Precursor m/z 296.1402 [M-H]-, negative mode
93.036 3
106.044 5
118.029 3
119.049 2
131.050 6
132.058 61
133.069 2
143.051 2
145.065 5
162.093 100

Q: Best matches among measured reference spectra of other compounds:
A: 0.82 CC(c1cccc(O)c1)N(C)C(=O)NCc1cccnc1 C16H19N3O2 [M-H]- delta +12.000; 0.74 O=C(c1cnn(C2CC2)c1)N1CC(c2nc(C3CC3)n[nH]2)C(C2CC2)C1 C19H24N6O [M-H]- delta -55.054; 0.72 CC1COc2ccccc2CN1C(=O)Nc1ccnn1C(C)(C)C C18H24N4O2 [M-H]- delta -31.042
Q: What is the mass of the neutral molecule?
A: 297.1477
Q: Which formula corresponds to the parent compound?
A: C17H19N3O2
Q: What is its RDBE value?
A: 10
Q: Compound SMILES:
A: O=C(NCc1cccnc1)N1CCCC1c1ccc(O)cc1
Q: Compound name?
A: 2-(4-hydroxyphenyl)-N-[(pyridin-3-yl)methyl]pyrrolidine-1-carboxamide
Q: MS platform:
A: Bruker timsTOF Pro 2
Q: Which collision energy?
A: 40 eV
Q: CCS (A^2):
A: 171.1
